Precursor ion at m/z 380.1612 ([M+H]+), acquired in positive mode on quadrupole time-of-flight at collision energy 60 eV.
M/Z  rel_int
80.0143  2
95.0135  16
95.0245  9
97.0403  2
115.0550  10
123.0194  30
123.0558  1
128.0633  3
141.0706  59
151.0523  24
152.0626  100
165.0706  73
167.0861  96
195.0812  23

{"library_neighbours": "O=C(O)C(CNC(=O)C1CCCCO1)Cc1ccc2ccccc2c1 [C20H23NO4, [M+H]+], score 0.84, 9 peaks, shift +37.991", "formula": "C21H21N3O4", "precursor_ion": "C21H22N3O4+", "fragments": "167.0861 C13H11+, 165.0706 C13H9+, 152.0626 C12H8+, 141.0706 C11H9+, 123.0194 C5H3N2O2+", "groups": "carboxylic acid, amide, benzene ring", "smiles": "CCn1nc(C(=O)NCC(Cc2ccc3ccccc3c2)C(=O)O)ccc1=O"}
